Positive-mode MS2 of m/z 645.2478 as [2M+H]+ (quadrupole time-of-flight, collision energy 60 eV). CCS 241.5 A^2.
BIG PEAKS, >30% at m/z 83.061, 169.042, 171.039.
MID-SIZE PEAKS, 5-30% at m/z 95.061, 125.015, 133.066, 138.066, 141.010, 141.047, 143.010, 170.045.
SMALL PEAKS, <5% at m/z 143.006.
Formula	C15H19ClN4O2
Fragments	169.042 C9H10ClO+; 141.047 C8H10Cl+; 141.010 C7H6ClO+; 138.066 C6H8N3O+; 133.066 C9H9O+; 125.015 C7H6Cl+; 95.061 C5H7N2+; 83.061 C4H7N2+
Groups	urea, benzene ring, pyrazole, aryl chloride
Smiles	CCOc1cc(Cl)ccc1CNC(=O)NCc1cnn(C)c1
